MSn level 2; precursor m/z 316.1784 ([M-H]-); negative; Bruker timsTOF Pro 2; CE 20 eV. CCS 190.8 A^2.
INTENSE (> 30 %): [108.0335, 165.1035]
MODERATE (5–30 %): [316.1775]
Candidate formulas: C16H23N5O2 (+1.6 ppm), C16H31NOS2 (+3.1 ppm), C11H21F2N9 (-9.8 ppm); 15 CHNOPSFCl formulas within 10 ppm. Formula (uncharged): C16H23N5O2. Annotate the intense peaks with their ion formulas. 165.1035 C9H13N2O-. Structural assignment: Cc1c(CNC(=O)Nc2ccc(OCC(C)C)nc2)cnn1C.
